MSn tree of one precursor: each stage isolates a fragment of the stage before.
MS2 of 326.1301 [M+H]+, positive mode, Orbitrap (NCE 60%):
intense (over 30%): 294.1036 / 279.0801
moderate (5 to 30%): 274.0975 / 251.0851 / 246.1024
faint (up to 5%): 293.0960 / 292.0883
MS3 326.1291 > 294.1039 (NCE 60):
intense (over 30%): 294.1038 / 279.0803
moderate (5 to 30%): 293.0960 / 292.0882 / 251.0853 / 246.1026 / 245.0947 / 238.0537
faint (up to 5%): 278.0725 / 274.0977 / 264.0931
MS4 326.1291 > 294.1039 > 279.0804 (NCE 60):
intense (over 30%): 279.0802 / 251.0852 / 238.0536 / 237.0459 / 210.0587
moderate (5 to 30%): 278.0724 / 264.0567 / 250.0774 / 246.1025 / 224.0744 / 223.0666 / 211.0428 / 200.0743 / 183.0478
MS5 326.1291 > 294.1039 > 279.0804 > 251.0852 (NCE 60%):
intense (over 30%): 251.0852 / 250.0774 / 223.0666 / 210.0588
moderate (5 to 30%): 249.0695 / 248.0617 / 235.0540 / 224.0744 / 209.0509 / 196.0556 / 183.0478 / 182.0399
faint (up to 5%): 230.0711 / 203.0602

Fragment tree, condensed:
C18H17FN3O2+ -(CH4O)-> C17H13FN3O+ -(CH3)-> C16H10FN3O+ -(CO)-> C15H10FN3+
What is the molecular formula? C18H16FN3O2. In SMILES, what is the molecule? COC(=O)c1cnc2nc(C)ccc2c1Nc1cc(F)ccc1C.
